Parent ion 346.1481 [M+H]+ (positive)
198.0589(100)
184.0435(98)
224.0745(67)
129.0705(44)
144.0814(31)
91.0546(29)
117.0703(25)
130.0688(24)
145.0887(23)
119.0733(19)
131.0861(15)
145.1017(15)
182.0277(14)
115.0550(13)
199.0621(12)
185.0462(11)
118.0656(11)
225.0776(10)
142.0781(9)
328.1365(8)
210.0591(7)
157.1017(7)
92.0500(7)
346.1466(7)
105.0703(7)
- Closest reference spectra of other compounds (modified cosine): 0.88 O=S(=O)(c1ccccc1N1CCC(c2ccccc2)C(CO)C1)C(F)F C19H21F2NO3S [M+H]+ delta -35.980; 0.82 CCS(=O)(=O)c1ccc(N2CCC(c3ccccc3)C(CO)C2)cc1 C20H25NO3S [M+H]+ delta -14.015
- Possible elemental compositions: C14H18F3N5O2 (-1.3 ppm), C19H23NO3S (+2.8 ppm), C10H22F2N5O4P (+8.9 ppm); 57 CHNOPSFCl formulas within 10 ppm
- From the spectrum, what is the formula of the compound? C19H23NO3S
- Which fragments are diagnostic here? 91.0546 = benzyl/tropylium
- Annotation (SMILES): c1cccc(C2CCN(c3ccccc3S(C)(=O)=O)CC2CO)c1
- Compound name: [(3R,4R)-1-(2-methanesulfonylphenyl)-4-phenylpiperidin-3-yl]methanol
- Which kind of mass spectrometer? Bruker timsTOF Pro 2
- Collision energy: 40 eV
- CCS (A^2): 177.2
